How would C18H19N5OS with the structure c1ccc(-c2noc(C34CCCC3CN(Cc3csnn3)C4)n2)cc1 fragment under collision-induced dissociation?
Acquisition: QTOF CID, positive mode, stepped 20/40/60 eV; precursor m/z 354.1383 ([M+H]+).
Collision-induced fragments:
70.9957:18 77.0392:7 79.0549:6 81.0705:14 100.0220:5 108.0814:5 110.0969:32 131.0616:15 145.0400:5 146.0969:6 180.0845:15 208.0833:33 236.0857:17 256.1452:7 268.1451:16 354.1392:100
Collision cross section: 183.6
